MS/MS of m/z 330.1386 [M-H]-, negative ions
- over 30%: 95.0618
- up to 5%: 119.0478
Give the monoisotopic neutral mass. 331.1451
Candidate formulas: C18H22ClN3O (+2.2 ppm), C13H27F2NO2S2 (+2.3 ppm), C12H27Cl2N3O3 (+8.8 ppm); 44 CHNOPSFCl formulas within 10 ppm
Give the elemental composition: C18H22ClN3O
Note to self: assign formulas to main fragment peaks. 95.0618 C5H7N2-
Structure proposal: c1(Cl)ccc(C2(NC(=O)Cc3cc(C)[nH]n3)CCCCC2)cc1
MS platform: Bruker timsTOF Pro 2
Which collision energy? 60 eV
Collision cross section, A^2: 182.4
